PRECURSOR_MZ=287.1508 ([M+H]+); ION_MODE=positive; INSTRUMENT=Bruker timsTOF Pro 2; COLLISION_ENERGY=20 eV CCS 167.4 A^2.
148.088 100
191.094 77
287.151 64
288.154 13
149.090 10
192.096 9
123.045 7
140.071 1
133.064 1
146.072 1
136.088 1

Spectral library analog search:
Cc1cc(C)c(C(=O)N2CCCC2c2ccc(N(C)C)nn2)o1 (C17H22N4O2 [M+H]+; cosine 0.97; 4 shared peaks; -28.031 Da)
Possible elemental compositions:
C15H18N4O2 (+1.9 ppm), C10H18F4N4O (+6.5 ppm), C12H22N4O2S (-9.9 ppm); 23 CHNOPSFCl formulas within 10 ppm
What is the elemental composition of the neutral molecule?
C15H18N4O2
Structure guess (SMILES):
Cc1cc(C)c(C(=O)N2CCCC2c2ccc(N)nn2)o1
